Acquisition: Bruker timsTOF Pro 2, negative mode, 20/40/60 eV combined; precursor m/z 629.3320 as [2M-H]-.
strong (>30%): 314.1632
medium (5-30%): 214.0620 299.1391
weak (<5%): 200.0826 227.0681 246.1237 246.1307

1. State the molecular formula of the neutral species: C16H21N5O2
2. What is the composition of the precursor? C32H41N10O4-
3. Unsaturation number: 9
4. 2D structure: Oc1cc(C(=O)N2CCN(CC)C(c3ncc[nH]3)C2)cc(C)n1
